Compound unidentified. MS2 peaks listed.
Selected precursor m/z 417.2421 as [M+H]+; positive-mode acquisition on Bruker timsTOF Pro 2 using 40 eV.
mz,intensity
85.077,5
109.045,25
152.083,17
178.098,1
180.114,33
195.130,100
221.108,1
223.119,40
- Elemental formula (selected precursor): C21H30FN6O2+
- Assign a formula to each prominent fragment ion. 223.119 C10H15N4O2+, 195.130 C11H16FN2+, 180.114 C9H14N3O+, 109.045 C7H6F+, 85.077 C4H9N2+
- Diagnostic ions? 109.045 = fluorobenzyl
- Which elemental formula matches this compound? C21H29FN6O2
- Elucidated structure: O=C(NCCCn1nc2n(c1=O)CCCC2)N1CCN(Cc2ccccc2F)CC1
